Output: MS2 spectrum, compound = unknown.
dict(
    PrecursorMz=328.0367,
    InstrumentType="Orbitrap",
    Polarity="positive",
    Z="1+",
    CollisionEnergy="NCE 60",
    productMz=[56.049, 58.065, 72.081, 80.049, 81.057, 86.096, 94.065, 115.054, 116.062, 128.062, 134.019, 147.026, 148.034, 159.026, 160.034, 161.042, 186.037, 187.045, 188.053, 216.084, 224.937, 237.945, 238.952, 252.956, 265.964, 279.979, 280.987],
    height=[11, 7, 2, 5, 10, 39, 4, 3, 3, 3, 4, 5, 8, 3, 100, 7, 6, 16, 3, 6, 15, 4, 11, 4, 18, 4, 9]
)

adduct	[M+H]+
formula	C14H18BrNOS
groups	alcohol, tertiary amine, benzene ring, thiophene, aryl bromide
smiles	CCN(CC)CC(O)c1cc2cc(Br)ccc2s1
name	1-(5-bromo-1-benzothien-2-yl)-2-(diethylamino)ethanol
